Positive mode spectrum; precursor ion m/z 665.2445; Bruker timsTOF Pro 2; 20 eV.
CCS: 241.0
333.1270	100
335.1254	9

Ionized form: [2M+H]+. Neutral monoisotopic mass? 332.1195. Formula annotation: C17H20N2O3S. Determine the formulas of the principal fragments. 333.1270 C17H21N2O3S+.
